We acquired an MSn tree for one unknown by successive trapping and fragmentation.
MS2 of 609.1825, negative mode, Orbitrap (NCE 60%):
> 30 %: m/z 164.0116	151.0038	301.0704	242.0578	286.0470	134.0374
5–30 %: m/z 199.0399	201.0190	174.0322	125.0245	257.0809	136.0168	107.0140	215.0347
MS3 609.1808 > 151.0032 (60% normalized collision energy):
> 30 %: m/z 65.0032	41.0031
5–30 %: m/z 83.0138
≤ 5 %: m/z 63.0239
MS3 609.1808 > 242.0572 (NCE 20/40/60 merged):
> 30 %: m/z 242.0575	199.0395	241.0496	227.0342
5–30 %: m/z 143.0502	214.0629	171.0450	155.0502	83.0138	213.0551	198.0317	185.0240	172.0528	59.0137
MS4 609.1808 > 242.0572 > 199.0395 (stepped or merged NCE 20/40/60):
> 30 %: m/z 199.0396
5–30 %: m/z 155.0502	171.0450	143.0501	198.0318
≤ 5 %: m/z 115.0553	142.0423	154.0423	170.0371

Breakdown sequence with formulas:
C28H33O15- -(C21H30O11)-> C7H3O4-
C28H33O15- -(C14H23O11)-> C14H10O4- -(C2H3O)-> C12H7O3-
Ion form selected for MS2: [M-H]-
Which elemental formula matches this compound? C28H34O15
Which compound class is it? Flavonoid glycosides
Metabolite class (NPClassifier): Shikimates and Phenylpropanoids / Flavonoids / Flavanones
Give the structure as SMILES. COc1ccc(C2CC(=O)c3c(O)cc(OC4OC(CO)C(O)C(O)C4OC4OC(C)C(O)C(O)C4O)cc3O2)cc1O
Name: Neohesperidin
Which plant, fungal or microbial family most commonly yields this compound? Rutaceae
